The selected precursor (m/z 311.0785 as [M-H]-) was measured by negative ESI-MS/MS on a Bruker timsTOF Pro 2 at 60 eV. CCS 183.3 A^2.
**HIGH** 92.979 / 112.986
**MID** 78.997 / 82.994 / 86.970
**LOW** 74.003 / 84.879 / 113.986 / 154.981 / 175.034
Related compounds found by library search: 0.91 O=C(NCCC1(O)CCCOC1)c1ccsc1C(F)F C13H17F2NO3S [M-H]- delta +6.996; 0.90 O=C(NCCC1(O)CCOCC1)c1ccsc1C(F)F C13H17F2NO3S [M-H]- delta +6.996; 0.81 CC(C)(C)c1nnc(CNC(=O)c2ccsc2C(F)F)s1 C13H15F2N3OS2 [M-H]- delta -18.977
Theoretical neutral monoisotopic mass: 312.0856
Possible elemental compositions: C13H14F2N4OS (+0.4 ppm), C9H17ClF4N2O3 (-1.9 ppm), C12H21FO4S2 (-2.4 ppm), C9H14F2N4O6 (-7.6 ppm), C12H22Cl2N2OS (+8.9 ppm); 57 CHNOPSFCl formulas within 10 ppm
Top-ranked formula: C13H14F2N4OS
Structure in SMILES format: Cc1nc2n(n1)CC(NC(=O)c1ccsc1C(F)F)CC2
